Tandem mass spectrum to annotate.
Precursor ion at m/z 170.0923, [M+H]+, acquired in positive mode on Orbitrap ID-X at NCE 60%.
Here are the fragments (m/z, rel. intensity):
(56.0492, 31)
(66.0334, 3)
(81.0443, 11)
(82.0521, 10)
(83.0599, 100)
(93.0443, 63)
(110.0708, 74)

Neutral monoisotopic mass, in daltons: 169.0851
Which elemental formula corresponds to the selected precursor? C7H12N3O2+
Major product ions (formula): 110.0708 C5H8N3+; 93.0443 C5H5N2+; 83.0599 C4H7N2+; 81.0443 C4H5N2+; 56.0492 C3H6N+
How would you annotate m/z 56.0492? C3H6N+
Which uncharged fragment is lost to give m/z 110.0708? C2H4O2
Which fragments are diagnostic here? 110.0708 = histidine immonium
Formula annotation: C7H11N3O2
How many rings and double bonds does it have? 4
What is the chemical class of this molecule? Organic acids and derivatives / Carboxylic acids and derivatives
Functional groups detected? ester, methoxy, primary amine, imidazole
What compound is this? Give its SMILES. COC(=O)C(N)Cc1cnc[nH]1
Which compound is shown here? Histidine methyl ester
